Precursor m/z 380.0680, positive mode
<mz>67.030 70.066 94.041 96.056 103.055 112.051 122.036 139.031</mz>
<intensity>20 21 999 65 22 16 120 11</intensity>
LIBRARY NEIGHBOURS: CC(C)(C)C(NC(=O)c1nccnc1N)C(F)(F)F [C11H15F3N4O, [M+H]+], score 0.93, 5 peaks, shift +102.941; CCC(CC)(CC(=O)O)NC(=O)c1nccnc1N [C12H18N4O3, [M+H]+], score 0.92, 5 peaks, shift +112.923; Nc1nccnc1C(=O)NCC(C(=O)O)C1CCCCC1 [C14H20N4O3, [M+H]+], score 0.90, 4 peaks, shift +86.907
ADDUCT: [M+H]+
FORMULA: C16H15Cl2N5O2
FRAGMENTS: 122.036 C5H4N3O+; 96.056 C4H6N3+; 94.041 C4H4N3+
DIAGNOSTIC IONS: 70.066 = pyrrolinium (proline/pyrrolidine immonium)
SMILES: O=C(Nc1cc(Cl)cc(Cl)c1)C1CCCN1C(=O)c1nccnc1N
INSTRUMENT: Bruker timsTOF Pro 2
COLLISION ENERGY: 60 eV
CCS: 188.8
